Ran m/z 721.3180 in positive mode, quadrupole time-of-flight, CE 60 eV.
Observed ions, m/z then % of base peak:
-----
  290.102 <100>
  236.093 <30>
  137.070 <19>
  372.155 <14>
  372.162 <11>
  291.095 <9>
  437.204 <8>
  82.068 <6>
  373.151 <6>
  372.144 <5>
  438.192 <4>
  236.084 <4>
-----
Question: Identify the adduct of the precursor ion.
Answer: [2M+Na]+
Question: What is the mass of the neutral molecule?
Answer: 349.1651
Question: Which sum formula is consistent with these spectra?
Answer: C18H19N7O
Question: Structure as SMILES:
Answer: Cc1cnn(CCc2nc(-c3ccc(-n4nc(C)cc4C)nc3)no2)c1
